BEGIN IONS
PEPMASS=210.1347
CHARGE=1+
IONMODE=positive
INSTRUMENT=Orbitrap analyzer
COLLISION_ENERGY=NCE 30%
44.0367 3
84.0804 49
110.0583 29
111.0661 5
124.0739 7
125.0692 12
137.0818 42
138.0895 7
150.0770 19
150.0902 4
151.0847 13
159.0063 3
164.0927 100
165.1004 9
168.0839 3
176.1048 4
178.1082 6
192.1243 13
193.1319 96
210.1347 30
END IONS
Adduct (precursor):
[M+H]+
Possible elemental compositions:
C9H15N5O (-1.1 ppm)
Empirical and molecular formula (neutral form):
C9H15N5O
Main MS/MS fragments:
193.1319 C9H15N5+, 164.0927 C7H10N5+, 84.0804 C5H10N+
Are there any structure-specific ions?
84.0804 = tetrahydropyridinium (piperidine type)
Exam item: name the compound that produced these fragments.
minoxidil
Write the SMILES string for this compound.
N=c1nc(N2CCCCC2)cc(N)n1O
